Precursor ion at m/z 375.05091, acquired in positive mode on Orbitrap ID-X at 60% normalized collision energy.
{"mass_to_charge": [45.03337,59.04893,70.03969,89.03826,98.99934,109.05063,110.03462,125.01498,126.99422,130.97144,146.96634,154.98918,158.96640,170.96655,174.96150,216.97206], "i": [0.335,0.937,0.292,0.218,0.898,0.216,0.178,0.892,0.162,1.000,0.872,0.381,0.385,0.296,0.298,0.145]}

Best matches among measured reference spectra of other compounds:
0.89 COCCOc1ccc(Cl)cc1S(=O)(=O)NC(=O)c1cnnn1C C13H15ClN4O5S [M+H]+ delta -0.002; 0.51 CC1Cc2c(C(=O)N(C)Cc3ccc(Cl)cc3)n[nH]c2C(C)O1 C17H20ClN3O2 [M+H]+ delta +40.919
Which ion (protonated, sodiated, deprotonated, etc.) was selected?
[M+H]+
Candidate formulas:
C13H12ClFN4O6 (+1.9 ppm), C12H12FN4O7P (+2.3 ppm), C10H19Cl2F3N2O3S (-2.5 ppm), C19H15FO3S2 (-2.8 ppm), C13H15ClN4O5S (-4.1 ppm); 94 CHNOPSFCl formulas within 5 ppm
Molecular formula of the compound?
C13H15ClN4O5S
What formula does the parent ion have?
C13H16ClN4O5S+
Which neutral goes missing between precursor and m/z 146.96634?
C8H12N4O4
Which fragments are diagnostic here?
125.01498 = chlorobenzyl
Groups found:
amide; methoxy; sulfonamide; benzene ring; aryl chloride
Inferred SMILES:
COCCOc1ccc(Cl)cc1S(=O)(=O)NC(=O)Cn1cncn1
